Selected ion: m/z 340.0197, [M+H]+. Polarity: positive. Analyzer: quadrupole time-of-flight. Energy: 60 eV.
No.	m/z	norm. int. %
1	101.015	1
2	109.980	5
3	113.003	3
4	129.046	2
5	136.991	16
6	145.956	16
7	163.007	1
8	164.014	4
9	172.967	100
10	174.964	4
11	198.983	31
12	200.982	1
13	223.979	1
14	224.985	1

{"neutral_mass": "339.0112", "fragments": "198.983 C8H5Cl2N2+, 164.014 C8H5ClN2+", "formula": "C13H11Cl2N5S", "groups": "aniline nitrogen, thioether, pyridine, imidazole, pyrimidine, aryl chloride", "smiles": "Cc1cc(N)nc(SCc2cn3cc(Cl)cc(Cl)c3n2)n1"}
